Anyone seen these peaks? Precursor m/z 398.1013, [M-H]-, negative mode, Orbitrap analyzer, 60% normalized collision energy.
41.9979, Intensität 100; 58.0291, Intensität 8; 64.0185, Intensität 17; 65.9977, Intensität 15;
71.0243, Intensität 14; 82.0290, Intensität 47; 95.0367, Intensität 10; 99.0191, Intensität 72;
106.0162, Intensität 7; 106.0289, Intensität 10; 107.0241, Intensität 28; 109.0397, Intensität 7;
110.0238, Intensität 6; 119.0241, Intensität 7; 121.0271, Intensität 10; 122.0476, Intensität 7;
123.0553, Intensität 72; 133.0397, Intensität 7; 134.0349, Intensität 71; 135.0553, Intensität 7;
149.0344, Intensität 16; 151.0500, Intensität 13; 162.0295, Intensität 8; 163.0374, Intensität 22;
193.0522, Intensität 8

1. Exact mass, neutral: 399.1098
2. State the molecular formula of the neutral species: C19H18ClN5O3
3. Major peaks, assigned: 163.0374 C7H5N3O2-, 134.0349 C6H4N3O-, 82.0290 C4H4NO-, 64.0185 C4H2N-, 41.9979 CNO-
4. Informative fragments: 41.9979 = cyanate
5. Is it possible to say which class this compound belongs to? Organoheterocyclic compounds > Indoles and derivatives > Indoles
6. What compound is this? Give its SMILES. Cc1nn(CC(=O)NCCc2c[nH]c3ccc(Cl)cc23)c(=O)c2noc(C)c12
7. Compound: N-[2-(5-CHLORO-1H-INDOL-3-YL)ETHYL]-2-{3,4-DIMETHYL-7-OXO-6H,7H-[1,2]OXAZOLO[3,4-D]PYRIDAZIN-6-YL}ACETAMIDE
